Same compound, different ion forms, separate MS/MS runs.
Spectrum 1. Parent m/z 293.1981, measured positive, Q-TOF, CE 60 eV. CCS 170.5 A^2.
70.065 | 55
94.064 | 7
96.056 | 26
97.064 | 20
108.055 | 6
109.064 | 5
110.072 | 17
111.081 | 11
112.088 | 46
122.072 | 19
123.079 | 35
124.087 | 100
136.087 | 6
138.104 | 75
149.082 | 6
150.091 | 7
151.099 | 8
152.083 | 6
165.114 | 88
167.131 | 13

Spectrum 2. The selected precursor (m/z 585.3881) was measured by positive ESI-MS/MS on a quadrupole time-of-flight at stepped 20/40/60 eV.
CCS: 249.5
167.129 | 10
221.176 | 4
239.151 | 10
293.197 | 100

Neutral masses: 292.1908 from 293.1981 as [M+H]+, 292.1904 from 585.3881 as [2M+H]+.
Molecular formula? C15H24N4O2. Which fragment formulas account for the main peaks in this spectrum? from the [2M+H]+ precursor, 293.197 C15H25N4O2+, 239.151 C11H19N4O2+, 221.176 C12H21N4+, 167.129 C8H15N4+. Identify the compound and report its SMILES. CC(OCC1CC1)C(=O)N1CCn2c(nnc2C(C)C)C1.
